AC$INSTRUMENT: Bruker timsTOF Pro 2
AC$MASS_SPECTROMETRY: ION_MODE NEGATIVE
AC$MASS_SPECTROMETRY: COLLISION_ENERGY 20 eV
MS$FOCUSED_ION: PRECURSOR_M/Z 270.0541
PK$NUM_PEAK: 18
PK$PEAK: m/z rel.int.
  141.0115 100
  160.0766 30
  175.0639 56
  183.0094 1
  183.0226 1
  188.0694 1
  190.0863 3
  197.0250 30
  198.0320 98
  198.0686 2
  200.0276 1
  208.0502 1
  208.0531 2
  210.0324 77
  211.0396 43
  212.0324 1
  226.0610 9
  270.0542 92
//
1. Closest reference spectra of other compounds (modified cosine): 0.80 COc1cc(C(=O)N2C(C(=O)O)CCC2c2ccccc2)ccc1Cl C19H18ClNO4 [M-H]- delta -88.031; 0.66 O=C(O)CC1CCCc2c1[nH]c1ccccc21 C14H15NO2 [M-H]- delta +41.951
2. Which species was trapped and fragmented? [M-H]-
3. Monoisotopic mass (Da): 271.0611
4. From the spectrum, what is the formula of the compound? C12H14ClNO4
5. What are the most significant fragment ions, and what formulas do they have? 211.0396 C10H10ClNO2-; 210.0324 C10H9ClNO2-; 198.0320 C9H9ClNO2-; 175.0639 C10H9NO2-; 141.0115 C7H6ClO-
6. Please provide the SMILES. CCN(CC(=O)O)C(=O)c1ccc(Cl)c(OC)c1
7. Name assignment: 2-[1-(4-chloro-3-methoxyphenyl)-N-ethylformamido]acetic acid
